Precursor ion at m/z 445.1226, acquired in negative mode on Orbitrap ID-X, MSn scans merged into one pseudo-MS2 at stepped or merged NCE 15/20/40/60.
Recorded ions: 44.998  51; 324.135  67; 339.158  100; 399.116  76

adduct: [M+HCOO]-
formula: C24H20N2O2S
smiles: O=S(=O)(Cc1ccccc1)N1C=Cc2ccccc2C1c1c[nH]c2ccccc12
name: IBR2
